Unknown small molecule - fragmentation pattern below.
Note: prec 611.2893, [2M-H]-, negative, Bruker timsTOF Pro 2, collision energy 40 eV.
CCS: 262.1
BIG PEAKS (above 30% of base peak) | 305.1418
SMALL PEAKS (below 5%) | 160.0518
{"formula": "C18H18N4O", "groups": "aniline nitrogen, benzene ring, pyrrolidine, pyrimidine", "name": "2-[(1-phenylpyrrolidin-3-yl)amino]-3,4-dihydroquinazolin-4-one", "smiles": "O=c1[nH]c(NC2CCN(c3ccccc3)C2)nc2ccccc12"}
